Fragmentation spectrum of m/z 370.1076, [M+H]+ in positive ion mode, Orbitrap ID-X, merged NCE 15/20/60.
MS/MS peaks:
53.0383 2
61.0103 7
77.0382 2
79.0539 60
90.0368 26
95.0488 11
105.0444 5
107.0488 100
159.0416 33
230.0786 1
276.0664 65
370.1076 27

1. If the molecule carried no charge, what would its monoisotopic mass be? 369.1010
2. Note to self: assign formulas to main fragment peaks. 276.0664 C12H13F3NOS+, 159.0416 C8H6F3+, 107.0488 C7H7O+, 95.0488 C6H7O+, 90.0368 C3H8NS+, 79.0539 C6H7+, 61.0103 C2H5S+
3. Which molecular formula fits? C18H18F3NO2S
4. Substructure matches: amide, thioether, benzene ring, furan, trifluoromethyl
5. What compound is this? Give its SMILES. O=C(Cc1ccc(C(F)(F)F)cc1)N1CCSC(c2ccco2)CC1
